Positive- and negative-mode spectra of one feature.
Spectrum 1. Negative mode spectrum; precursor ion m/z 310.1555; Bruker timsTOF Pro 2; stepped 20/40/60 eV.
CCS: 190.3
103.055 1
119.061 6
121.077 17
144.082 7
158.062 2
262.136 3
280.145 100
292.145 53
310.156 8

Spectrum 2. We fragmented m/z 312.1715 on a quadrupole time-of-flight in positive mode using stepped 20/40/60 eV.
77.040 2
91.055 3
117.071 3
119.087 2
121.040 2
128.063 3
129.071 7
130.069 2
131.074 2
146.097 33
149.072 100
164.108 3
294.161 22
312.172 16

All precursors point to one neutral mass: 311.1628 from 310.1555 as [M-H]-, 311.1642 from 312.1715 as [M+H]+.
Determine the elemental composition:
C18H21N3O2
Peak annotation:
from the [M-H]- precursor, 292.145 C18H18N3O-; 280.145 C17H18N3O-; 144.082 C10H10N-; 121.077 C7H9N2-; 119.061 C7H7N2-
Give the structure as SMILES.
C(O)C1c2ccccc2CCN1C(=O)c1[nH]nc2c1CCCC2
